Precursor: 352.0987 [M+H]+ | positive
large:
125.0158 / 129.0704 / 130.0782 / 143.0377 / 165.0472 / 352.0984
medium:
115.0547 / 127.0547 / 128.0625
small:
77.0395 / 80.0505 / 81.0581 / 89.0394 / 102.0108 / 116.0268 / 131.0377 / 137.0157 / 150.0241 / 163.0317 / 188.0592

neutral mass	351.0905
candidate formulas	C17H19Cl2N3O (+2.6 ppm), C12H19ClFN5O2S (-5.1 ppm), C20H15ClFN3 (-6.9 ppm), C11H13F4N7S (+7.1 ppm); 100 CHNOPSFCl formulas within 10 ppm
formula	C17H19Cl2N3O
smiles	Cc1nn(CC(=O)NC2CC(c3ccc(Cl)cc3)C2)c(C)c1Cl
name	2-(4-chloro-3,5-dimethyl-1H-pyrazol-1-yl)-N-[(1r,3r)-3-(4-chlorophenyl)cyclobutyl]acetamide
instrument	Bruker timsTOF Pro 2
collision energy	stepped 20/40/60 eV
ccs	194.2
